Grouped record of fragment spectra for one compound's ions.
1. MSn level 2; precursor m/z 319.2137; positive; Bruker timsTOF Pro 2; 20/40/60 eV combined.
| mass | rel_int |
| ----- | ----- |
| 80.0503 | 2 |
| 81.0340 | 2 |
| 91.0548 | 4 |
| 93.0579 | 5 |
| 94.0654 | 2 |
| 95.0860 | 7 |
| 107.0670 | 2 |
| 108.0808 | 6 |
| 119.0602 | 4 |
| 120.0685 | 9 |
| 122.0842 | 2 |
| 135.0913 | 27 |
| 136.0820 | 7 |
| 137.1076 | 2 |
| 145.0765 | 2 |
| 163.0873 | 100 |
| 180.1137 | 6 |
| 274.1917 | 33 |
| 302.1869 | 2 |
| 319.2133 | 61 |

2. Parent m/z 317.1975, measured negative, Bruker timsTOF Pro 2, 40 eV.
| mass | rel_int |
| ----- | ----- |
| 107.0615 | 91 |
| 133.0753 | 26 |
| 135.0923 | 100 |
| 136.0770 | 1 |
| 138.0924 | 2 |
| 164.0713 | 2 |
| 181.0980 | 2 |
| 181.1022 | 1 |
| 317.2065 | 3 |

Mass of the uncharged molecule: 318.2064 from 319.2137 as [M+H]+; 318.2048 from 317.1975 as [M-H]-.
Question: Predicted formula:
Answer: C17H26N4O2
Question: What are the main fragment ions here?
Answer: from the [M-H]- precursor, 135.0923 C8H11N2-; 133.0753 C8H9N2-; 107.0615 C6H7N2-
Question: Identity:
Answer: 4,6-diethyl-N-{[(1r,4r)-4-carbamoylcyclohexyl]methyl}pyrimidine-5-carboxamide
Question: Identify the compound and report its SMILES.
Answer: C1CC(CNC(=O)c2c(CC)ncnc2CC)CCC1C(N)=O
